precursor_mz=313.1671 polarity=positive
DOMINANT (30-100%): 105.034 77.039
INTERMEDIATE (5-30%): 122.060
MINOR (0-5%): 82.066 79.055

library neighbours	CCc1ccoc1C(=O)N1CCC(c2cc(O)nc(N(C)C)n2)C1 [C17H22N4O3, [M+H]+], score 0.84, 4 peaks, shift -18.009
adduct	[M+H]+
formula	C17H20N4O2
fragments	122.060 C7H8NO+, 105.034 C7H5O+, 82.066 C5H8N+, 77.039 C6H5+
name	N-{2-[5-(4-cyanobutyl)-1,2,4-oxadiazol-3-yl]propan-2-yl}benzamide
smiles	c1cccc(C(=O)NC(C)(C)c2noc(CCCCC#N)n2)c1
instrument	Bruker timsTOF Pro 2
collision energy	40 eV
ccs	172.3
